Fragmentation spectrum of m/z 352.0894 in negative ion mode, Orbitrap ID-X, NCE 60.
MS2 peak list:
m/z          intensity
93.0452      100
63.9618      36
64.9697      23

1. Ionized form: [M+Cl]-
2. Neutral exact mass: 317.1198
3. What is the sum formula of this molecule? C16H19N3O2S
4. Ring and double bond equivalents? 9
5. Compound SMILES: c1ccccc1CCS(=O)(=O)NC1CN(c2ccccn2)C1
